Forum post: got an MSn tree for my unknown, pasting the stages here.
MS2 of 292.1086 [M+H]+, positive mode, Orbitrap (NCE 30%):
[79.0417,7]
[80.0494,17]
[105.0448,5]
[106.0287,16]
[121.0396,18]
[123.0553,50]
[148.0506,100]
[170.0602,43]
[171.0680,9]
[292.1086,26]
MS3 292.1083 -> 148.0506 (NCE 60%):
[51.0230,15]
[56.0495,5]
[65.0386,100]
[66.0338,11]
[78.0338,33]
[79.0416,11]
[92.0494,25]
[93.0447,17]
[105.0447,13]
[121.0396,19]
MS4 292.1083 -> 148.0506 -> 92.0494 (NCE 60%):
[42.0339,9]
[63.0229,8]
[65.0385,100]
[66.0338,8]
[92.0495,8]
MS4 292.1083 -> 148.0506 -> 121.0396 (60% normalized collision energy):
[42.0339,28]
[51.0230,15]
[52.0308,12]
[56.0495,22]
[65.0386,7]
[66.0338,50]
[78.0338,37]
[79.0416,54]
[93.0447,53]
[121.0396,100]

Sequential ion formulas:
C17H14N3O2+ -(C10H8O)-> C7H6N3O+ -(CN2O)-> C6H6N+
C17H14N3O2+ -(C10H8O)-> C7H6N3O+ -(CHN)-> C6H5N2O+
Question: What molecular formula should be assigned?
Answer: C17H13N3O2
Question: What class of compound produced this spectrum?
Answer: Naphthols and derivatives
Question: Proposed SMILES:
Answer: O=C(NN=Cc1c(O)ccc2ccccc12)c1ccncc1
